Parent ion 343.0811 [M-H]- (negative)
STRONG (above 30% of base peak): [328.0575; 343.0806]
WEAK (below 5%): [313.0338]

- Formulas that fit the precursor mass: C13H25ClO4S2 (+0.3 ppm), C16H22Cl2N2S (+0.9 ppm), C15H16N6S2 (+1.7 ppm), C16H18F2O4S (-2.9 ppm), C18H16O7 (-3.6 ppm); 54 CHNOPSFCl formulas within 5 ppm
- Molecular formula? C18H16O7
- Class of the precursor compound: Phenylpropanoids and polyketides > Flavonoids > O-methylated flavonoids
- What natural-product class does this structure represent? Shikimates and Phenylpropanoids; Flavonoids
- Can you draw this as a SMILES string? Oc1cc2oc(-c3ccc(OC)c(OC)c3)cc(=O)c2c(O)c1OC
- Compound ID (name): Eupatilin
- MS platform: Orbitrap ID-X
- Which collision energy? NCE 20%
